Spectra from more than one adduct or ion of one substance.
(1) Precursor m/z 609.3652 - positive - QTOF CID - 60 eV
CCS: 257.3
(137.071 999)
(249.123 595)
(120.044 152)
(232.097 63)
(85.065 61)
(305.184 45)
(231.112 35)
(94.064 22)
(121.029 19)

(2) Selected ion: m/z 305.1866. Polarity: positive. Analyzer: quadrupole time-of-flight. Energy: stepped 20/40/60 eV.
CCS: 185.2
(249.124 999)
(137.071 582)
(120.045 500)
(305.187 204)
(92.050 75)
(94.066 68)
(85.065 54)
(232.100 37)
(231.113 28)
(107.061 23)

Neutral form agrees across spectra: 304.1790 from 609.3652 as [2M+H]+, 304.1793 from 305.1866 as [M+H]+.
Neutral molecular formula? C17H24N2O3. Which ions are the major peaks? from the [M+H]+ precursor, 249.124 C13H17N2O3+; 137.071 C7H9N2O+; 120.045 C7H6NO+; 94.066 C6H8N+; 92.050 C6H6N+. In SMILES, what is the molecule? c1cc(C(=O)NC(C)(C)C)ccc1NC(=O)C1CCOCC1.
